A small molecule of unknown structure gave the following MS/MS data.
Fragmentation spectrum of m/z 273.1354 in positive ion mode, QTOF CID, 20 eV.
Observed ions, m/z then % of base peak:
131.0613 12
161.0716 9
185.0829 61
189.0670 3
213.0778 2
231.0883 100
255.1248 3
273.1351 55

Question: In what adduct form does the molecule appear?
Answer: [M+H]+
Question: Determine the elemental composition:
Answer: C14H16N4O2
Question: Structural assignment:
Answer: CC(C)c1noc(Cn2c(CO)nc3ccccc32)n1
Question: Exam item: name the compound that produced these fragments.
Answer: (1-{[3-(propan-2-yl)-1,2,4-oxadiazol-5-yl]methyl}-1H-1,3-benzodiazol-2-yl)methanol
